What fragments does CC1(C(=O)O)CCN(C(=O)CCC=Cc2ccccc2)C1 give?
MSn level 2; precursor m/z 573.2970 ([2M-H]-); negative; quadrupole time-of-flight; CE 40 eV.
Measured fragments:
128.0714 = 211 = C6H10NO2-
242.1516 = 40
286.1449 = 1000 = C17H20NO3-
